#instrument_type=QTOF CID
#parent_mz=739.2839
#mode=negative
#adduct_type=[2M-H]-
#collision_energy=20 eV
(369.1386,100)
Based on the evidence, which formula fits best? C19H22N4O2S. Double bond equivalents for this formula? 11.
